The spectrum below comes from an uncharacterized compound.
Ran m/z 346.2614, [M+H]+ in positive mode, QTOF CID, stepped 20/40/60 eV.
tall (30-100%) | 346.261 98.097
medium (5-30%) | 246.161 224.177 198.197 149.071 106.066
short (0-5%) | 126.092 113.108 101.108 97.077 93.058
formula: C19H31N5O
rdbe: 7
groups: tertiary amine, urea, pyridine, piperidine, piperazine
smiles: CN1CCN(CC2CCN(C(=O)NCCc3cccnc3)CC2)CC1
